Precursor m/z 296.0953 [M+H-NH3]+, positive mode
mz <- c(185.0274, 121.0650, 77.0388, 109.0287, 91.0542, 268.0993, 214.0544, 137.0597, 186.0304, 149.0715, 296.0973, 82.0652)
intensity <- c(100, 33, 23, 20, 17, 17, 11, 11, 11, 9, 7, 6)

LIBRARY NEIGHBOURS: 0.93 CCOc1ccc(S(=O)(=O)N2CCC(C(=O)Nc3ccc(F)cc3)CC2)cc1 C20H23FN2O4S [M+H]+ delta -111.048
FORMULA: C14H20N2O4S
FRAGMENTS: 268.0993 C13H18NO3S+; 185.0274 C8H9O3S+; 121.0650 C8H9O+; 91.0542 C7H7+; 77.0388 C6H5+
DIAGNOSTIC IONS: 77.0388 = phenyl
NAME: 1-(4-ethoxybenzenesulfonyl)piperidine-4-carboxamide
SMILES: c1cc(S(=O)(=O)N2CCC(C(N)=O)CC2)ccc1OCC
INSTRUMENT: Bruker timsTOF Pro 2
COLLISION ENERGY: 20/40/60 eV combined
CCS: 162.5
